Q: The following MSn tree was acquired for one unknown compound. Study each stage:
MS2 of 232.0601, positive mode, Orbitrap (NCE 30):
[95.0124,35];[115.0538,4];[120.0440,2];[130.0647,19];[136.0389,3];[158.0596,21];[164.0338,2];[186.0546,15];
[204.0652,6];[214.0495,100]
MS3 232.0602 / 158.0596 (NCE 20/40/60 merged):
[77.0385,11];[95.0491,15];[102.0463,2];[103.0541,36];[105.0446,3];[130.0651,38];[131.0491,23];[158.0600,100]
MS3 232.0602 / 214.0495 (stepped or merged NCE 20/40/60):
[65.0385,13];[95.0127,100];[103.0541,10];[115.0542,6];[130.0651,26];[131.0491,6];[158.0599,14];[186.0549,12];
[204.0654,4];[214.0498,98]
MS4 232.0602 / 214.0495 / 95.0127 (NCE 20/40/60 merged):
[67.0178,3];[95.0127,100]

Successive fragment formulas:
C12H10NO4+, minus C2H2O3 gives C10H8NO+
C12H10NO4+, minus H2O gives C12H8NO3+, minus C7H5NO gives C5H3O2+
Q: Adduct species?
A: [M+H]+
Q: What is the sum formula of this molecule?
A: C12H9NO4
Q: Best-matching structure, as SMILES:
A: O=C(O)c1cccc(NC(=O)c2ccco2)c1
Q: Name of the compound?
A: 3-(furan-2-amido)benzoic acid
